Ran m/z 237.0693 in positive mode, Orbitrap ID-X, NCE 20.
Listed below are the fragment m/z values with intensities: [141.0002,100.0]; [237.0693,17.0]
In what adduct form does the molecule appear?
[M+H]+
Suggest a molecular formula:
C11H12N2O2S
Which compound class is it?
Thiophene carboxylic acids and derivatives
Any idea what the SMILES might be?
Cc1cc(C)n(Cc2csc(C(=O)O)c2)n1
